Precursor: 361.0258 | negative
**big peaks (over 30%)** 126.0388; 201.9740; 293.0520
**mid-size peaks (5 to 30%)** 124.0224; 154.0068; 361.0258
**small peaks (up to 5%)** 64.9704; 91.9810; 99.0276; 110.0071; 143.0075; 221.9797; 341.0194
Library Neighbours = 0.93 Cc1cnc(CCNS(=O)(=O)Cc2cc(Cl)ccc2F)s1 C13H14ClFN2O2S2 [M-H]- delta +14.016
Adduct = [M-H]-
Formula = C14H16ClFN2O2S2
Groups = sulfonamide, benzene ring, thiazole, aryl fluoride, aryl chloride
Smiles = CCc1cnc(CCNS(=O)(=O)Cc2cc(Cl)ccc2F)s1
Instrument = Bruker timsTOF Pro 2
Collision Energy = stepped 20/40/60 eV
Ccs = 179.2
